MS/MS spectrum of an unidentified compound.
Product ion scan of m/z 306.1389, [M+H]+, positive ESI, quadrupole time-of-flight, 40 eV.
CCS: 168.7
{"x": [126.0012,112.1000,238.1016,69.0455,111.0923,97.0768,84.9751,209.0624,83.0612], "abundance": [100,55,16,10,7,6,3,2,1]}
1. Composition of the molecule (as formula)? C14H19N5OS
2. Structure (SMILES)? CCN1CCN(C(=O)c2csnc2C)CC1c1ncc[nH]1
3. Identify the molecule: 1-ethyl-2-(1H-imidazol-2-yl)-4-(3-methyl-1,2-thiazole-4-carbonyl)piperazine
